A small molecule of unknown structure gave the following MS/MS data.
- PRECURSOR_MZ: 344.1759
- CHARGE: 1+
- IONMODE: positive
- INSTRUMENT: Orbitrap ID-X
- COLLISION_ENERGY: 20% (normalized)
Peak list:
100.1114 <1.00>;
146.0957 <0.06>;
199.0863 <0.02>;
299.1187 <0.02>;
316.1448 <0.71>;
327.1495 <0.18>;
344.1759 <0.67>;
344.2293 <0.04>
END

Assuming [M+H]+, what neutral mass results? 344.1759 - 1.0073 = 343.1686 Da.
Accurate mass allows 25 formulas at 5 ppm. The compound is C22H21N3O (+0.5 ppm, 14 rings plus double bonds).
Given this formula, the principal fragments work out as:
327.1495 C22H19N2O+, loss of ammonia (H3N)
316.1448 C20H18N3O+, loss of ethylene (C2H4)
Superclass/class: Phenylpyridines
Conclusion: AZD-26, C22H21N3O, NC(=O)c1cnc(-c2ccc(C3(N)CCC3)cc2)c(-c2ccccc2)c1.
